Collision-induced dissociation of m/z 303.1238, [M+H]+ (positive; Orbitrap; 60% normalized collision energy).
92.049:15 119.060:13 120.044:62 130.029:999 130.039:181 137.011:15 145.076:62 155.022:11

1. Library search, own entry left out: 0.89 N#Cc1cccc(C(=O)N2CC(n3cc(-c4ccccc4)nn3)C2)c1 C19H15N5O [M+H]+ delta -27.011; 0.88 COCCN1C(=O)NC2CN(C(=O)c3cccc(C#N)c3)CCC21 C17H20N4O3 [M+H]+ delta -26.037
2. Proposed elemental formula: C18H14N4O
3. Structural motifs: amide; nitrile; benzene ring; imidazole
4. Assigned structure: N#Cc1cccc(C(=O)N2CC(n3cnc4ccccc43)C2)c1
